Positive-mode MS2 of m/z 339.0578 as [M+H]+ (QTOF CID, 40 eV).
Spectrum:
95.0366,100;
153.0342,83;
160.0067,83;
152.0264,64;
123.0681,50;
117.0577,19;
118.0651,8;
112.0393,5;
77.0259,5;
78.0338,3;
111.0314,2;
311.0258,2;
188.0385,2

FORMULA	C15H15ClN2O3S
FRAGMENTS	160.0067 C5H6NO3S+, 152.0264 C8H7ClN+, 118.0651 C8H8N+, 117.0577 C8H7N+, 77.0259 C5H3N+
SMILES	CCOc1ccc(S(=O)(=O)N2CCc3ccc(Cl)cc32)cn1
